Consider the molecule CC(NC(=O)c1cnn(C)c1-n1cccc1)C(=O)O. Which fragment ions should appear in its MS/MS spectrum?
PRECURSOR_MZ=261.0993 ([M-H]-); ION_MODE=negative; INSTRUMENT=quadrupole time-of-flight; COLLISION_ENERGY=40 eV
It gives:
strong (>30%): 66.036 [C4H4N-]
medium (5-30%): 64.006 64.007 79.031 [C4H3N2-] 120.020 [C5H2N3O-]
weak (<5%): 81.046 [C4H5N2-] 114.020 [C4H4NO3-] 122.035 [C5H4N3O-] 135.043 146.075 149.045
CCS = 165.0
